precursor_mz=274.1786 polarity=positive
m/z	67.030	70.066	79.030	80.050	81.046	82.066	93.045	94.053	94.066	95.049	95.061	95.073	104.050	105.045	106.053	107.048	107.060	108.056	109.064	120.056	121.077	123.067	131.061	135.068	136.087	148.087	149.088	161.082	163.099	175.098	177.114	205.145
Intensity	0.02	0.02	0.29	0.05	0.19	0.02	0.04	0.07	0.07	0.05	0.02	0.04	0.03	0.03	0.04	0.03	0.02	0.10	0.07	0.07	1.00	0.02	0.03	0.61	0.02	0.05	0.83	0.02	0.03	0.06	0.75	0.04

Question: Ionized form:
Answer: [M+H]+
Question: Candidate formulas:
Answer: C15H22F3N (+3.3 ppm), C13H19N7 (+4.1 ppm), C14H24FNO3 (-9.9 ppm); 10 CHNOPSFCl formulas within 10 ppm
Question: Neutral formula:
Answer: C13H19N7
Question: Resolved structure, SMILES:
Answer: C1CCN(c2cc(NCCCn3ccnn3)ncn2)C1
Question: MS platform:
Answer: Bruker timsTOF Pro 2
Question: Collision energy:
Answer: 60 eV
